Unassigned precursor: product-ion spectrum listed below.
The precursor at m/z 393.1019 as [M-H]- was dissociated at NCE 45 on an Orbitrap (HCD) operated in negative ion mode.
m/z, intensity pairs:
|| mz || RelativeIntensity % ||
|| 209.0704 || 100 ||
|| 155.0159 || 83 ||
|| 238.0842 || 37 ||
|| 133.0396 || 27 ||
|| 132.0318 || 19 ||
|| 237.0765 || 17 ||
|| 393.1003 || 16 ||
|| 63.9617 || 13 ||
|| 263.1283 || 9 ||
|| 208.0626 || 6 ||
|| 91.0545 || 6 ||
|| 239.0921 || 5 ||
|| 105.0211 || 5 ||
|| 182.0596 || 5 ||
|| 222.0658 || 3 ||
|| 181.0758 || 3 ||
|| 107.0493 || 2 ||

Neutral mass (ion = [M-H]-): 393.1019 + 1.0073 = 394.1092 Da.
Mass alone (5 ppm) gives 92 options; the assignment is C20H18N4O3S, error -2.0 ppm, RDBE 14.
With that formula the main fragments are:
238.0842 C13H10N4O-, loss of C7H7O2S
237.0765 C13H9N4O-, loss of C7H8O2S
133.0396 C7H5N2O-, loss of C13H12N2O2S
132.0318 C7H4N2O-, loss of C13H13N2O2S
63.9617 O2S-, loss of C20H17N4O
Interpreted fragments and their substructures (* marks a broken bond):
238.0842 *c1c(Nc2ccccc2)[nH]n2c(=O)cc(C)nc12
237.0765 *c1c(Nc2ccccc2)[nH]n2c(=O)cc(C)nc12
This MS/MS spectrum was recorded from O=S(=O)(c1ccc(C)cc1)c1c(Nc2ccccc2)[nH]n2c(=O)cc(C)nc12, which has the formula C20H18N4O3S.
